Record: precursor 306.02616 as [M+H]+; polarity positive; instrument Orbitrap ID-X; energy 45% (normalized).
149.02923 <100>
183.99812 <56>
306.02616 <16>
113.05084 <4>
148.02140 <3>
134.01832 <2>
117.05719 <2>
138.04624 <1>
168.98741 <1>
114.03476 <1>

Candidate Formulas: C14H9ClFN3S (-0.3 ppm), C8H8ClF4N3O3 (-0.5 ppm), C8H9Cl2N7O2 (-1.9 ppm), C14H11NO3S2 (+2.8 ppm), C9H4ClN9O2 (+4.1 ppm); 28 CHNOPSFCl formulas within 5 ppm
Formula: C14H9ClFN3S
Groups: benzene ring, pyridine, thiazole, aryl fluoride, aryl chloride
Smiles: Fc1ccc(Nc2nc(-c3cccc(Cl)c3)cs2)nc1
